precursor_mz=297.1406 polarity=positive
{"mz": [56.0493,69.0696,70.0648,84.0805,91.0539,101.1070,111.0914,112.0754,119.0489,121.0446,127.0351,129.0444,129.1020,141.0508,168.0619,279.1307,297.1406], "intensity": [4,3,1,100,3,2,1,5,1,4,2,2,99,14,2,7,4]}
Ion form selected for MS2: [M+H]+. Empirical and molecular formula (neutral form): C15H18F2N2O2. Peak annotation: 141.0508 C8H7F2+; 129.1020 C6H13N2O+; 84.0805 C5H10N+. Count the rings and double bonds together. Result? 7. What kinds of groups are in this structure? amide; lactam; benzene ring; aryl fluoride. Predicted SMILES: O=C(CCc1cccc(F)c1F)NC1CCCCNC1=O. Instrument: Orbitrap ID-X. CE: merged NCE 20/30/60.
